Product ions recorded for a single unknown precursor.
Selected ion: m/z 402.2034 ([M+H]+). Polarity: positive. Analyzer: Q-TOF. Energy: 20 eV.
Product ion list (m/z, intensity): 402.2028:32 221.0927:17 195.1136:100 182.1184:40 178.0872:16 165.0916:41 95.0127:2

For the [M+H]+ case the neutral comes to 402.2034 - 1.0073 = 401.1961 Da.
85 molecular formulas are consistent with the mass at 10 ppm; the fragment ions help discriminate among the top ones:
C18H28FN3O6 -0.2 ppm, 100%
C14H24F5N7O -0.3 ppm, 100%
C14H27N9O3S +0.9 ppm, 100%
C21H27N3O5 +2.6 ppm, 100%
Result: C21H27N3O5 (+2.6 ppm, RDBE 10). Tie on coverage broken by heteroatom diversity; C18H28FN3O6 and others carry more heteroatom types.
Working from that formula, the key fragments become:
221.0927 C11H13N2O3+, loss of C10H15NO2
195.1136 C10H15N2O2+, loss of C11H13NO3
182.1184 C10H16NO2+, loss of C11H12N2O3
178.0872 C10H12NO2+, loss of C11H16N2O3
165.0916 C10H13O2+, loss of C11H15N3O3
Substructure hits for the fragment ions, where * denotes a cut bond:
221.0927 *C(=O)NC1CCN(C(=O)c2ccoc2)CC1
195.1136 *NC1CCN(C(=O)c2ccoc2)CC1
182.1184 *NCCc1ccc(OC)c(OC)c1
178.0872 *C1CCN(C(=O)c2ccoc2)CC1
Structure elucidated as COc1ccc(CCNC(=O)NC2CCN(C(=O)c3ccoc3)CC2)cc1OC; its formula is C21H27N3O5.
